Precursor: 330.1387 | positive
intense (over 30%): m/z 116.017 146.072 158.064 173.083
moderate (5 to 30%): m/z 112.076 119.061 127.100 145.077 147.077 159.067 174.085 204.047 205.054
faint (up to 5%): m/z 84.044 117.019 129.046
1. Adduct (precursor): [M+H]+
2. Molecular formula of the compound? C16H19N5OS
3. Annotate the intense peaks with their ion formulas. 205.054 C9H9N4S+; 173.083 C9H9N4+; 158.064 C7H12NOS+; 116.017 C4H6NOS+; 112.076 C6H10NO+
4. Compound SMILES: CC(C)N1CCC(Sc2nnc3n(C)c4ccccc4n23)C1=O
5. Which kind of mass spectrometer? Bruker timsTOF Pro 2
6. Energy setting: 40 eV
7. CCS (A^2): 176.1
